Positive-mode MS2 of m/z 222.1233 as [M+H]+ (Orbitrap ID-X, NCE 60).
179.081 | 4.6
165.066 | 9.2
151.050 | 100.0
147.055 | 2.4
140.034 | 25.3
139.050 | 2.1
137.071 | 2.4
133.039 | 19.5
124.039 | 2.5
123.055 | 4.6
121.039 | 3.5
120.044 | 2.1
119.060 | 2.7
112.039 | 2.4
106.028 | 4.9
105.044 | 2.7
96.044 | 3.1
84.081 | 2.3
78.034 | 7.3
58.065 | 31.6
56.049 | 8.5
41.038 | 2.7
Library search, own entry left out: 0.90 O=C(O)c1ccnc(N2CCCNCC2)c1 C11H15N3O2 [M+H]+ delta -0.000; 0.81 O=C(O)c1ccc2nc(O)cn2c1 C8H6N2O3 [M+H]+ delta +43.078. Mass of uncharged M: 221.1164. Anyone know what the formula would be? C11H15N3O2. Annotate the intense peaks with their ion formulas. 165.066 C8H9N2O2+; 151.050 C7H7N2O2+; 133.039 C7H5N2O+; 123.055 C6H7N2O+; 106.028 C6H4NO+; 78.034 C5H4N+; 58.065 C3H8N+; 56.049 C3H6N+. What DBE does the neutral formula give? 6. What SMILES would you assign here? O=C(O)c1ccc(N2CCCNCC2)nc1.
